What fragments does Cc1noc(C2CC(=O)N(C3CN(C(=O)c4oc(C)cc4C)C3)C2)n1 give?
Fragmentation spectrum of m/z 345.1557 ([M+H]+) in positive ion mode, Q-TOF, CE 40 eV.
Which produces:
peak_list <- data.frame(MZ = c(94.0657, 122.0606, 123.0446, 140.0711, 151.0510, 180.0773, 206.0931, 224.1038),
  y = c(0.05, 0.11, 1.00, 0.25, 0.05, 0.02, 0.05, 0.07),
  assignment = c("C6H8N+", "C7H8NO+", "C7H7O2+", "C7H10NO2+", "C7H7N2O2+", "C8H10N3O2+", "C10H12N3O2+", NA))
